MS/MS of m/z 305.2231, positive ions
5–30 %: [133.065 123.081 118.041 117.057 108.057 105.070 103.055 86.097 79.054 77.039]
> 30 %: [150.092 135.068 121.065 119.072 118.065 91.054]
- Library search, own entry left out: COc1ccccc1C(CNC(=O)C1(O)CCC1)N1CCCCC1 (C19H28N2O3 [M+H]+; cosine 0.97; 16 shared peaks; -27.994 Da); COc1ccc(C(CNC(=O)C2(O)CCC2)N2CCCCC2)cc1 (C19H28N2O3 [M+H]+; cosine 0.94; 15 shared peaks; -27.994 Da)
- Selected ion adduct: [M+H]+
- Determine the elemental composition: C18H28N2O2
- Precursor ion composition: C18H29N2O2+
- Major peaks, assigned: 121.065 C8H9O+; 118.065 C8H8N+; 91.054 C7H7+
- Diagnostic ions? 91.054 = benzyl/tropylium
- SMILES: COc1ccc(C(CNC(=O)C(C)C)N2CCCCC2)cc1
- Instrument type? Bruker timsTOF Pro 2
- CE: 60 eV
- CCS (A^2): 176.3
